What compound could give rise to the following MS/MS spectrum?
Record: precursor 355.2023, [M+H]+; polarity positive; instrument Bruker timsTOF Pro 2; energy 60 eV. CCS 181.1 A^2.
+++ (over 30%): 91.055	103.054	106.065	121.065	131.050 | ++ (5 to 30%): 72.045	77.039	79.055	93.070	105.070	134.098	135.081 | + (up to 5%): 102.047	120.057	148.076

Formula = C21H26N2O3
Groups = amide, methoxy, benzene ring
Smiles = O=C(CC(NC(=O)CCc1ccccc1OC)c1ccccc1)N(C)C
